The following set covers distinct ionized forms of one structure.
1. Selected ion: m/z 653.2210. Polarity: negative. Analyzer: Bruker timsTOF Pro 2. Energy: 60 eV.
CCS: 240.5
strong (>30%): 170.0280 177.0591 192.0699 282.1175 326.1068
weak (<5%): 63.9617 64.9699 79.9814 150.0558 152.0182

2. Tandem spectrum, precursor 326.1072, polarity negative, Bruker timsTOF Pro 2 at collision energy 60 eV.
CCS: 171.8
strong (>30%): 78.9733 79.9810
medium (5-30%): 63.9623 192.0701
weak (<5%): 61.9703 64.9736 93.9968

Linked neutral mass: 327.1141 from 653.2210 as [2M-H]-; 327.1145 from 326.1072 as [M-H]-
1. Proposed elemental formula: C15H21NO5S
2. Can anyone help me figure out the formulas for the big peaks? from the [2M-H]- precursor, 326.1068 C15H20NO5S-; 282.1175 C14H20NO3S-; 192.0699 C7H14NO3S-; 177.0591 C7H13O3S-; 170.0280 C7H8NO2S-
3. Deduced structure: O=C(O)c1cccc(CNS(=O)(=O)CCC2CCOCC2)c1
